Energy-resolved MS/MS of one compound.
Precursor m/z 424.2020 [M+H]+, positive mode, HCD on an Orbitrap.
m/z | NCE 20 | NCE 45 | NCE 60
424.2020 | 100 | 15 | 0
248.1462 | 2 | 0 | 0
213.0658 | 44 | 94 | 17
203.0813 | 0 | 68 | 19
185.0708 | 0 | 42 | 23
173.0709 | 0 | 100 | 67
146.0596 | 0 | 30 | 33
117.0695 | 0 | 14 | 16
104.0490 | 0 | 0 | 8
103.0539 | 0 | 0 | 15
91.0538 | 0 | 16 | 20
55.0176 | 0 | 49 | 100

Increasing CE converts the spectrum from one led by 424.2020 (C27H26N3O2+) to one led by 55.0176 (C3H3O+).
Question: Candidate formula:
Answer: C27H25N3O2
Question: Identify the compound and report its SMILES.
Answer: O=C(Cn1cnc(-c2ccccc2)cc1=O)NCCC(c1ccccc1)c1ccccc1
